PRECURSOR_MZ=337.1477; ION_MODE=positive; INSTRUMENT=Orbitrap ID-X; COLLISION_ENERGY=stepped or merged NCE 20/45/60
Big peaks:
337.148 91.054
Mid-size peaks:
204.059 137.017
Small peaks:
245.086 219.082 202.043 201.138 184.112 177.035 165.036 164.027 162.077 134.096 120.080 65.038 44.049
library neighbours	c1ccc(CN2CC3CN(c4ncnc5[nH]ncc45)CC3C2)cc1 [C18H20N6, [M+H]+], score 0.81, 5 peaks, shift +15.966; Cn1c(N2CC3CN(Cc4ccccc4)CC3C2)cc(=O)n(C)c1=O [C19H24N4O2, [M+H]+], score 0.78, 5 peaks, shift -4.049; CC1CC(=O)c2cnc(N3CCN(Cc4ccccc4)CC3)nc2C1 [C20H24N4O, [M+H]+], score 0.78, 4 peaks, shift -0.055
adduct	[M+H]+
formula	C19H20N4S
precursor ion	C19H21N4S+
groups	tertiary amine, benzene ring, pyridine, pyrrolidine, thiazole
smiles	c1ccc(CN2CC3CN(c4nc5cnccc5s4)CC3C2)cc1
